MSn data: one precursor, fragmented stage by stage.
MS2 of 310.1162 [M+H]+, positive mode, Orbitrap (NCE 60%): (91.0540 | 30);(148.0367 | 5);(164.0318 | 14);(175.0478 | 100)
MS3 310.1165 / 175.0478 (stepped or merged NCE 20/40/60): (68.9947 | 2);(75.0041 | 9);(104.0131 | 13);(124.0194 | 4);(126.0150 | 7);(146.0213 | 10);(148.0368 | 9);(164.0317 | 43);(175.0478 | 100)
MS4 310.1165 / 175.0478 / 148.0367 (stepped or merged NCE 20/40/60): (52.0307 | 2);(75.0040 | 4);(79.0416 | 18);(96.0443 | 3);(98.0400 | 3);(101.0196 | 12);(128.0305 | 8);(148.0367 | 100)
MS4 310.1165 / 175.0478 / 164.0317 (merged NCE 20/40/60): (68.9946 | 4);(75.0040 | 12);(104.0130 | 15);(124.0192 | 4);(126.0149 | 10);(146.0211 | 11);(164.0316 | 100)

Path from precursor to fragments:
C15H15F3N3O+, minus C8H9NO gives C7H6F3N2+, minus CHN gives C6H5F3N+
Formula: C15H14F3N3O
Smiles: c1cccc(CNC(=O)CNc2ccc(C(F)(F)F)cn2)c1
